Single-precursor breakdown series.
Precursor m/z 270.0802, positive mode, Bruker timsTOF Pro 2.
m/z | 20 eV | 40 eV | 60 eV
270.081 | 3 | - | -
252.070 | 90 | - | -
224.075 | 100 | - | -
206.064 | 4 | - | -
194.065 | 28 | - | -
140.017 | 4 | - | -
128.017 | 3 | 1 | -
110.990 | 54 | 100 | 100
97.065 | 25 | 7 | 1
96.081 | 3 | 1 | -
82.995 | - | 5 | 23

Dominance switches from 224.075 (C11H14NO2S+) to 110.990 (C5H3OS+) across the collision energy range.
ADDUCT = [M+H]+
FRAGMENTS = 252.070 C12H14NO3S+, 224.075 C11H14NO2S+, 194.065 C10H12NOS+, 110.990 C5H3OS+, 97.065 C6H9O+, 82.995 C4H3S+
FORMULA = C12H15NO4S
SMILES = O=C(NCC1(C(=O)O)CCOCC1)c1ccsc1
